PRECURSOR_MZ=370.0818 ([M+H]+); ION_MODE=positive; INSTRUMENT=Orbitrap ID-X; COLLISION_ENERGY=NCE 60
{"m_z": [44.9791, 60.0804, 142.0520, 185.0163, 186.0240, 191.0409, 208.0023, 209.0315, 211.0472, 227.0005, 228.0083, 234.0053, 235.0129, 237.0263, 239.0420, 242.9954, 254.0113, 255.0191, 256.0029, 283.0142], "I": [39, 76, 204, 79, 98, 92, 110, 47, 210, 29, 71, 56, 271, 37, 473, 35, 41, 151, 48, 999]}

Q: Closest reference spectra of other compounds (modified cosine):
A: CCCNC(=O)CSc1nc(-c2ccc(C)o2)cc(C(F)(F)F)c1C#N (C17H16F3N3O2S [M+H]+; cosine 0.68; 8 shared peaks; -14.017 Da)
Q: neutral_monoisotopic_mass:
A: 369.0759
Q: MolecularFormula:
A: C16H14F3N3O2S
Q: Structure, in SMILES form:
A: CCCNC(=O)CSc1nc(-c2ccco2)cc(C(F)(F)F)c1C#N
